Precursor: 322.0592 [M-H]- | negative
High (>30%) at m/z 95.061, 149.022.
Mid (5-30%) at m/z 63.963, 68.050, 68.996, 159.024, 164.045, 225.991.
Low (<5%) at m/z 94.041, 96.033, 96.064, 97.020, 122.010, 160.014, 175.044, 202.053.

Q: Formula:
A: C10H12F3N5O2S
Q: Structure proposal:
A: Cc1cnn(C)c1S(=O)(=O)Nc1cn(C)nc1C(F)(F)F
Q: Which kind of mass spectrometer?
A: Bruker timsTOF Pro 2
Q: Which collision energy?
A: 60 eV
Q: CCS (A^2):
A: 161.5
